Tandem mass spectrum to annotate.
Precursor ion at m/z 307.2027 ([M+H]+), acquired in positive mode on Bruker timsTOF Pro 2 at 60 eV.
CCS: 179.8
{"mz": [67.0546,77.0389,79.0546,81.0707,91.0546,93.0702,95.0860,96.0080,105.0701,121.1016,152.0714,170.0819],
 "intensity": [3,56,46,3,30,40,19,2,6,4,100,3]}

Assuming [M+H]+, subtracting the adduct gives 307.2027 - 1.0073 = 306.1954 Da for the neutral.
With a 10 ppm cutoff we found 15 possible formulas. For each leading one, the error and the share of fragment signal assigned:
C10H26N8OS +1.3 ppm, 70%
C17H26N2O3 +3.5 ppm, 100%
C15H23FN6 -4.6 ppm, 66%
C22H26O -9.6 ppm, 66%
The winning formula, C17H26N2O3, shows a +3.5 ppm deviation and RDBE 6.
Identify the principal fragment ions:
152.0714 C8H10NO2+, loss of C9H17NO
93.0702 C7H9+, loss of C10H18N2O3
91.0546 C7H7+, loss of C10H20N2O3
79.0546 C6H7+, loss of C11H20N2O3
77.0389 C6H5+, loss of C11H22N2O3
Interpreted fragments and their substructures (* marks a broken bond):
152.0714 *C(=O)c1cc(C(C)(C)C)on1
79.0546 *C1(*)CCCCC1
Pretty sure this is CC(C)(C)c1cc(C(=O)NC2CCOC23CCCCC3)no1 - formula checks out as C17H26N2O3.
